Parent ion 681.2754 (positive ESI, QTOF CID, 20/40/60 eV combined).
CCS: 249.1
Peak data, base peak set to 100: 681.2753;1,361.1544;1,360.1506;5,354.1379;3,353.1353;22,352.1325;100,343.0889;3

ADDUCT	[2M+Na]+
NEUTRAL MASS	329.1427
FORMULA	C19H20FNO3
FRAGMENTS	352.1325 C19H20FNNaO3+
RDBE	10
